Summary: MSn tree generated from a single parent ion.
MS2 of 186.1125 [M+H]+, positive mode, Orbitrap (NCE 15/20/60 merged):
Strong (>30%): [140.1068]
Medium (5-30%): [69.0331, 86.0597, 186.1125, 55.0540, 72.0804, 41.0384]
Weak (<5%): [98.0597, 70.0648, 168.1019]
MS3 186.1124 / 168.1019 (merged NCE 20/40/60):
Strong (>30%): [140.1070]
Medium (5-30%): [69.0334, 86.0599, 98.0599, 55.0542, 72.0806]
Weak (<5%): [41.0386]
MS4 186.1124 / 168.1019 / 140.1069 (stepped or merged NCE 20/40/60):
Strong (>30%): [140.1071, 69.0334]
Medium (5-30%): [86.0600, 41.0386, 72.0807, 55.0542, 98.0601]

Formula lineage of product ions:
C9H16NO3+, minus H2O gives C9H14NO2+, minus CO gives C8H14NO+
1. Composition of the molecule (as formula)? C9H15NO3
2. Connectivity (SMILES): CC(C)C(C(=O)O)N1CCCC1=O
